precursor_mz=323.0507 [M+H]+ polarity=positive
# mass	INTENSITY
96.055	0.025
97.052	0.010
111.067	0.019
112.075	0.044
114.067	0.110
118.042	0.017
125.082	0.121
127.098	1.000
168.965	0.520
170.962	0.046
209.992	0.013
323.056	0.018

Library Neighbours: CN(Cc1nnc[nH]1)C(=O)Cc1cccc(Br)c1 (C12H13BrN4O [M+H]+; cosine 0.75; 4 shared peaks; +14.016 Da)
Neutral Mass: 322.0429
Formula: C13H15BrN4O
Rdbe: 8
Smiles: Brc1ccc(CC(=O)N(C)c2nnc(C)n2C)cc1
Instrument: Bruker timsTOF Pro 2
Collision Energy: 40 eV
Ccs: 169.5
